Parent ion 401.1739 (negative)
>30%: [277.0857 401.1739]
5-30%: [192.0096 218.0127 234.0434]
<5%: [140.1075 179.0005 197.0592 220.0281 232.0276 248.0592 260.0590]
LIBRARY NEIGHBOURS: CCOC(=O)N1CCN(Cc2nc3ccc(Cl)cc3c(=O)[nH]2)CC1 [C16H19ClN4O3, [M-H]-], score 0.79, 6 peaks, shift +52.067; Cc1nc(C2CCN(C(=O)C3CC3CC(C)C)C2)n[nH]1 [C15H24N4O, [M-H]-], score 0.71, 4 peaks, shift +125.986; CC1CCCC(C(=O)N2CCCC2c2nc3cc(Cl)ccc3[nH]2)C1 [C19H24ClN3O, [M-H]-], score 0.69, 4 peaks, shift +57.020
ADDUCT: [M-H]-
CANDIDATE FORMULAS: C27H27FS (-1.4 ppm), C21H27ClN4O2 (-2.7 ppm), C22H27FN2O2S (+8.6 ppm); 116 CHNOPSFCl formulas within 10 ppm
FORMULA: C21H27ClN4O2
RDBE: 10
GROUPS: amide, tertiary amine, benzene ring, piperazine, pyrimidine, aryl chloride
SMILES: O=C(CCC1CCCC1)N1CCN(Cc2nc3ccc(Cl)cc3c(=O)[nH]2)CC1
INSTRUMENT: Bruker timsTOF Pro 2
COLLISION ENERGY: 40 eV
CCS: 201.0
